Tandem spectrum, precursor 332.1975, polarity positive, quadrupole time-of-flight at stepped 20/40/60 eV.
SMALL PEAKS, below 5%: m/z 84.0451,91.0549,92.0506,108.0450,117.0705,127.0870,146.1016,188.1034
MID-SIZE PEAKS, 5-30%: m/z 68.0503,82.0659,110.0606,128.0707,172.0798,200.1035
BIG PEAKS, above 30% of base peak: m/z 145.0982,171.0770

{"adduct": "[M+H]+", "candidate_formulas": "C18H25N3O3 (+1.9 ppm), C15H29ClF3NO (+3.8 ppm), C14H29F3NO2P (+4.3 ppm), C13H25F4N3O2 (+5.8 ppm); 23 CHNOPSFCl formulas within 10 ppm", "formula": "C18H25N3O3", "fragments": "200.1035 C8H14N3O3+, 171.0770 C7H11N2O3+, 145.0982 C6H13N2O2+, 128.0707 C6H10NO2+, 110.0606 C6H8NO+", "rdbe": "8", "name": "rac-(3R,4S)-3-(carbamoylmethyl)-4-hydroxy-N-[2-(1-phenylcyclopropyl)ethyl]pyrrolidine-1-carboxamide", "smiles": "C1(O)CN(C(=O)NCCC2(c3ccccc3)CC2)CC1CC(N)=O"}
